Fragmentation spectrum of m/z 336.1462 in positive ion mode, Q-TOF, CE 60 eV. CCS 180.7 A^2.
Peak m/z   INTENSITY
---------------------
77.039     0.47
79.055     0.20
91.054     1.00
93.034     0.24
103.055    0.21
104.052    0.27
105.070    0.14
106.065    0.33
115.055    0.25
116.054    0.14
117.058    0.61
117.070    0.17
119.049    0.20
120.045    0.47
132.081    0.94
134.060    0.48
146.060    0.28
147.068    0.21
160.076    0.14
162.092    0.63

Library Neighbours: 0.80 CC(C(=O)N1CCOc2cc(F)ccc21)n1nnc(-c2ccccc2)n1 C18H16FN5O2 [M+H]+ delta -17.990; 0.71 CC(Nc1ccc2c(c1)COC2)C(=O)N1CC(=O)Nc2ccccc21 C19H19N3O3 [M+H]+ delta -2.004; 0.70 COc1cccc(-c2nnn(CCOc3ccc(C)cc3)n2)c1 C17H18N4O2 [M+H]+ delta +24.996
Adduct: [M+H]+
Candidate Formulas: C18H17N5O2 (+2.1 ppm), C13H18ClN9 (+4.6 ppm), C15H18F5N3 (-9.4 ppm); 50 CHNOPSFCl formulas within 10 ppm
Formula: C18H17N5O2
Fragments: 162.092 C10H12NO+; 132.081 C9H10N+; 91.054 C7H7+
Rdbe: 13
Smiles: CC(C(=O)N1CCOc2ccccc21)n1nnc(-c2ccccc2)n1
Name: 1-(3,4-dihydro-2H-1,4-benzoxazin-4-yl)-2-(5-phenyl-2H-1,2,3,4-tetrazol-2-yl)propan-1-one
